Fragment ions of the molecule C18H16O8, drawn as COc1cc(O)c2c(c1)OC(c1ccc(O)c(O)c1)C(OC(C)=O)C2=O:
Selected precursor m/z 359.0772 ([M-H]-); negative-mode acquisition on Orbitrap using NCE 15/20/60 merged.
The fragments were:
MZ = np.array([65.0030, 97.0293, 121.0294, 123.0451, 124.0164, 139.0399, 152.0114, 165.0192, 167.0349, 175.0399, 178.9983, 193.0139, 195.0296, 227.0342, 255.0654, 289.0705, 299.0545, 317.0648, 341.0644, 359.0743])
height = np.array([9.0, 7.4, 10.3, 11.0, 25.2, 24.6, 7.4, 19.8, 10.3, 9.6, 10.9, 39.8, 14.8, 7.0, 7.4, 45.7, 47.1, 100.0, 14.1, 8.6])
ion = ["C4HO-", "C5H5O2-", "C7H5O2-", "C7H7O2-", "C6H4O3-", "C7H7O3-", "C7H4O4-", "C8H5O4-", "C8H7O4-", "C10H7O3-", "", "C9H5O5-", "C9H7O5-", "C13H7O4-", "C15H11O4-", "C15H13O6-", "C16H11O6-", "C16H13O7-", "C18H13O7-", ""]
